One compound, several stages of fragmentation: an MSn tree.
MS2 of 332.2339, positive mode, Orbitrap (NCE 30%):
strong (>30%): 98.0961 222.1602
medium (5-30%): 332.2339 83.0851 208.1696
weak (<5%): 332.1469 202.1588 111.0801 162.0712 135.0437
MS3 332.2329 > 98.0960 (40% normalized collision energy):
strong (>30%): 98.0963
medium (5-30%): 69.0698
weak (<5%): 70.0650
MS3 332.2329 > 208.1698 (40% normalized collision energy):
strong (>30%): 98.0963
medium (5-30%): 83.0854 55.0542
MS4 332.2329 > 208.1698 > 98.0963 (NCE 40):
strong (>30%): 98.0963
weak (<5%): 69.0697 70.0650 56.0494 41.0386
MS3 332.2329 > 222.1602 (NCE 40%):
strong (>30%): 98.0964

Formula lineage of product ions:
C19H30N3O2+ -(C13H18N2O2)-> C6H12N+
C19H30N3O2+ -(C6H8N2O)-> C13H22NO+ -(C7H10O)-> C6H12N+
C19H30N3O2+ -(C7H10O)-> C12H20N3O+
{"adduct": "[M+H]+", "formula": "C19H29N3O2", "smiles": "Cc1ncn(CC2CCN(C(=O)CC3CCCC3)CC2)c(=O)c1C"}
